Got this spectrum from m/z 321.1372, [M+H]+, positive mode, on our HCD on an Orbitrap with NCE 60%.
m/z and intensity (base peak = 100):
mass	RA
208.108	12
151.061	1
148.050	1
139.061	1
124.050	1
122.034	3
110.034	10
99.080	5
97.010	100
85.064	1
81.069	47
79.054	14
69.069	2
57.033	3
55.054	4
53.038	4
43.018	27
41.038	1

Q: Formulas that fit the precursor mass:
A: C14H22ClFN2O3 (-1.2 ppm), C9H23Cl2FN6O (+1.5 ppm), C15H20N4O2S (-2.4 ppm), C23H16N2 (-4.5 ppm); 24 CHNOPSFCl formulas within 5 ppm
Q: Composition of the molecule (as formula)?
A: C15H20N4O2S
Q: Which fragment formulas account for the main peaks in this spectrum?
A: 97.010 C5H5S+, 81.069 C6H9+, 43.018 C2H3O+
Q: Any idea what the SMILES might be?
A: O=C(NCc1cccs1)Nc1cnn(CC2CCCCO2)c1
